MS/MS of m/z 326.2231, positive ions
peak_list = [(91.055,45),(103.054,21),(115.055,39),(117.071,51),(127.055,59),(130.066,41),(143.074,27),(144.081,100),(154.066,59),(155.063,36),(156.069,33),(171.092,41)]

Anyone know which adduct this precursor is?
[M+H]+
Exact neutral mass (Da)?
325.2154
Formula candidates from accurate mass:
C20H27N3O (+1.3 ppm), C10H25F2N9O (+2.5 ppm), C15H27F4N3 (+5.3 ppm), C14H29F2N3O3 (-5.8 ppm), C14H32ClN3O3 (+8.0 ppm); 16 CHNOPSFCl formulas within 10 ppm
Deduce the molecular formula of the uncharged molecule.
C20H27N3O
Note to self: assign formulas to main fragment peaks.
171.092 C11H11N2+; 154.066 C11H8N+; 91.055 C7H7+
Resolved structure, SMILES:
Cc1cccc(-c2[nH]ncc2CN(C)C2C3CCOC3C2(C)C)c1
Which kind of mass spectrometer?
Bruker timsTOF Pro 2
Collision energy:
60 eV
CCS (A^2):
177.1
